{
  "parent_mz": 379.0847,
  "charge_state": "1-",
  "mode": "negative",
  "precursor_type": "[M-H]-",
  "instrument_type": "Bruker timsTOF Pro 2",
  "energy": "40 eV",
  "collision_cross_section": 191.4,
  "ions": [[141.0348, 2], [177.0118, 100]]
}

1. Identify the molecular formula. C21H17ClN2O3
2. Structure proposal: NC(=O)C1Cc2ccccc2N1C(=O)COc1ccc(Cl)c2ccccc12
